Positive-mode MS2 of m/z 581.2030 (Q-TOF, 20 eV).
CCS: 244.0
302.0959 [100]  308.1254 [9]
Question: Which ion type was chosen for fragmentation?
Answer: [2M+Na]+
Question: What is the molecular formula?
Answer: C15H15F2NO2
Question: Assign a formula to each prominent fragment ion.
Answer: 302.0959 C15H15F2NNaO2+
